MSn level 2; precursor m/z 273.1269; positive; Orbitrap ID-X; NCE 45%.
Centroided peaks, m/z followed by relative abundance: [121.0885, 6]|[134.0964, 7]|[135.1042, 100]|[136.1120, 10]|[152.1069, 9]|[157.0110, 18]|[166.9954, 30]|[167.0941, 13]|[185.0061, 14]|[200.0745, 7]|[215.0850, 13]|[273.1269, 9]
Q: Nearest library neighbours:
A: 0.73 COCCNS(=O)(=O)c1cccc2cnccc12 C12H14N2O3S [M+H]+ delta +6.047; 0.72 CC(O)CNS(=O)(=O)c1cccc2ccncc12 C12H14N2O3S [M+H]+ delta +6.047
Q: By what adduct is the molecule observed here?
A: [M+H]+
Q: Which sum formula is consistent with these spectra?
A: C12H20N2O3S
Q: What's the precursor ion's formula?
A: C12H21N2O3S+
Q: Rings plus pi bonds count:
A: 4
Q: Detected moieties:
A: alcohol; sulfonamide; pyridine
Q: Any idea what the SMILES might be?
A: CC(O)CNS(=O)(=O)c1ccc(C(C)(C)C)nc1
